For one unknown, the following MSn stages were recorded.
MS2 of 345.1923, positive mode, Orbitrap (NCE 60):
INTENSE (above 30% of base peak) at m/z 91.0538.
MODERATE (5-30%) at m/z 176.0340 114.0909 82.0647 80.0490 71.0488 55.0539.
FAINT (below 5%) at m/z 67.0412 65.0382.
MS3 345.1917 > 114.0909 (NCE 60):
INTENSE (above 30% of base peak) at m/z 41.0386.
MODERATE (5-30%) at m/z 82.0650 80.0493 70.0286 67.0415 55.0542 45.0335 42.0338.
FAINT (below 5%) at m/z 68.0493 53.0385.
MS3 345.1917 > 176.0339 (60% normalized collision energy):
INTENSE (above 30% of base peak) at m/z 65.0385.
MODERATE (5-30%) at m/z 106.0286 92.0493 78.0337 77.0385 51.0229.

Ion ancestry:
C18H25N4O3+ -(C12H13N3O2)-> C6H12NO+
Question: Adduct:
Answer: [M+H]+
Question: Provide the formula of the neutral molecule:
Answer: C18H24N4O3
Question: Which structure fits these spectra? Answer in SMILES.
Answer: COCC1CC(OC)CN1C(=O)Nc1cnn(Cc2ccccc2)c1
